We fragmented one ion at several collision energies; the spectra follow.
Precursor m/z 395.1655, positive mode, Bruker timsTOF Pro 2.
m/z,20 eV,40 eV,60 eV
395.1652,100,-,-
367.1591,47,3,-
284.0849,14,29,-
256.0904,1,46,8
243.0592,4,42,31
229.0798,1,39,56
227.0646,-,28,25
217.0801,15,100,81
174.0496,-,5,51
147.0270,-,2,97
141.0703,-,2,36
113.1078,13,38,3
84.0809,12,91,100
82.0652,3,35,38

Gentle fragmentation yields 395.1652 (C20H23N6OS+) as the main ion, while stronger fragmentation makes 84.0809 (C5H10N+) the main ion.
- Ionized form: [M+H]+
- What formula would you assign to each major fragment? 243.0592 C13H11N2OS+; 227.0646 C13H11N2S+; 217.0801 C12H13N2S+; 84.0809 C5H10N+; 82.0652 C5H8N+
- Best-fit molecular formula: C20H22N6OS
- Enter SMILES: O=C(Nc1nc(-c2ccc3c(c2)CCC3)cs1)c1cn(C2CCNCC2)nn1
